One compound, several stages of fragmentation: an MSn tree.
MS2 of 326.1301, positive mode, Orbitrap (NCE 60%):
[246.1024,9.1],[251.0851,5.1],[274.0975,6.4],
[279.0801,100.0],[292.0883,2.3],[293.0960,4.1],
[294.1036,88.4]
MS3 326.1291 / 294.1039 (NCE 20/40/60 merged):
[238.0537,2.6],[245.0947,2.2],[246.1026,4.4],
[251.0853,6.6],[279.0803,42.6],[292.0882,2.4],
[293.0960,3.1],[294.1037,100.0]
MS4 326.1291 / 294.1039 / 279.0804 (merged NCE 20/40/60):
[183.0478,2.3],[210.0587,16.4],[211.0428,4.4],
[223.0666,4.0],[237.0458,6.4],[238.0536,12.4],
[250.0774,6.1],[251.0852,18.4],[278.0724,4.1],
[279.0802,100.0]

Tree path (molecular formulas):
C18H17FN3O2+, minus CH4O gives C17H13FN3O+, minus CH3 gives C16H10FN3O+
Question: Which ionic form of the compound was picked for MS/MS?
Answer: [M+H]+
Question: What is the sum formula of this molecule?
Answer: C18H16FN3O2
Question: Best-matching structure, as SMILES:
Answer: COC(=O)c1cnc2nc(C)ccc2c1Nc1cc(F)ccc1C
